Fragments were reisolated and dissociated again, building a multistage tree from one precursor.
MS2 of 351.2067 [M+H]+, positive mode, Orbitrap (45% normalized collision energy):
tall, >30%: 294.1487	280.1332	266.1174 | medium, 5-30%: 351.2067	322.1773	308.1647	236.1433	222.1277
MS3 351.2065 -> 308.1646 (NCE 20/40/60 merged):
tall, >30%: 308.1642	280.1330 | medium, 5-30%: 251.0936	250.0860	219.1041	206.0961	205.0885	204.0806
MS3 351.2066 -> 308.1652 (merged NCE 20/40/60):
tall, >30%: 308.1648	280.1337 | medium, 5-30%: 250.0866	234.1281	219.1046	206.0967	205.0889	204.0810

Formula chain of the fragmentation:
C22H27N2O2+ -(C2H5N)-> C20H22NO2+
C22H27N2O2+ -(C2H5N)-> C20H22NO2+
- Which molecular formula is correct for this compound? C22H26N2O2
- To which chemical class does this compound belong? Alkaloids and derivatives > Eburnan-type alkaloids
- Which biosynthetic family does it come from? Alkaloids; Tryptophan alkaloids; Aspidosperma type
- State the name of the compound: vinpocetine
- Proposed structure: CCOC(=O)C1=CC2(CC)CCCN3CCc4c(n1c1ccccc41)C32
- What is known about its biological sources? Catharanthus roseus
